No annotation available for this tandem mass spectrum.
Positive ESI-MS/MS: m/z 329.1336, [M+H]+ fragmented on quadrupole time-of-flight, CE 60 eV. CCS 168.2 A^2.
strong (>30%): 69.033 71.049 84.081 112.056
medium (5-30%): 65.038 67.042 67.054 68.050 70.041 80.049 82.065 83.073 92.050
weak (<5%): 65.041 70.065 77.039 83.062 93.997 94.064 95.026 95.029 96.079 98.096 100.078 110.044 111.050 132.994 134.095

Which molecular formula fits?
C15H21FN2O3S
Proposed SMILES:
O=S(=O)(C1CCOC1)N1CCC(Nc2ccccc2F)CC1
